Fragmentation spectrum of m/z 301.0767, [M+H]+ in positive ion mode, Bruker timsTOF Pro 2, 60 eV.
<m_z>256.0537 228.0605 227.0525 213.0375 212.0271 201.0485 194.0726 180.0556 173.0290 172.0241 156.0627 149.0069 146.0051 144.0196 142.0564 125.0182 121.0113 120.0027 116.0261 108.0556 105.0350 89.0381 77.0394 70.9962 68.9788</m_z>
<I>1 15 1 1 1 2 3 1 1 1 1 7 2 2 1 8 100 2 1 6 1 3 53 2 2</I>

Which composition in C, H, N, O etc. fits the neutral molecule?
C14H12N4O2S
Structure, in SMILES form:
Cn1cc(-c2nc(-c3ccc(O)c(C(N)=O)c3)cs2)cn1
Compound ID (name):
2-hydroxy-5-[2-(1-methyl-1H-pyrazol-4-yl)-1,3-thiazol-4-yl]benzamide
